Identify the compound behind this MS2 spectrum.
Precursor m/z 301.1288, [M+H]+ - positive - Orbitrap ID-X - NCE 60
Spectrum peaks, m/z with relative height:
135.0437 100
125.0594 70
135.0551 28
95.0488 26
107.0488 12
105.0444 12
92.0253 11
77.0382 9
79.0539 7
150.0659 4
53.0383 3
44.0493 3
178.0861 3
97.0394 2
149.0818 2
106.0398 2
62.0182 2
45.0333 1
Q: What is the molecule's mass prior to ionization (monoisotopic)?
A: 300.1222
Q: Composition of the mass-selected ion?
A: C15H17N4O3+
Q: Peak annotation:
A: 135.0551 C7H7N2O+; 135.0437 C8H7O2+; 107.0488 C7H7O+; 95.0488 C6H7O+; 77.0382 C6H5+
Q: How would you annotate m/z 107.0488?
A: C7H7O+
Q: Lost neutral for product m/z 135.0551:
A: C8H10N2O2
Q: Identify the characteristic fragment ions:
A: 135.0437 = methylenedioxybenzyl or methoxybenzoyl, 77.0382 = phenyl
Q: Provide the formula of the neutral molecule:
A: C15H16N4O3
Q: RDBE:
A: 10
Q: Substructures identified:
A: amide; methoxy; benzene ring
Q: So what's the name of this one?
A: N-(2-{[(3-methoxyphenyl)carbonyl]amino}ethyl)pyrazine-2-carboxamide
Q: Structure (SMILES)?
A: COc1cccc(C(=O)NCCNC(=O)c2cnccn2)c1
